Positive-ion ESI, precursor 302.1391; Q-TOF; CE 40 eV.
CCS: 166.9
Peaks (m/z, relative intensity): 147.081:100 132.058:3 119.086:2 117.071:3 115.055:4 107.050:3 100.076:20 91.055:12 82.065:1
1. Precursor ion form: [M+H-NH3]+
2. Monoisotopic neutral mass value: 318.1580
3. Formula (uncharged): C17H22N2O4
4. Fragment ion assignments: 147.081 C10H11O+; 132.058 C9H8O+; 115.055 C9H7+; 100.076 C5H10NO+; 91.055 C7H7+
5. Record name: (2R,3S)-4-(6-methoxy-2,3-dihydro-1H-indene-1-carbonyl)-2-methylmorpholine-3-carboxamide
6. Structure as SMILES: COc1ccc2c(c1)C(C(=O)N1CCOC(C)C1C(N)=O)CC2
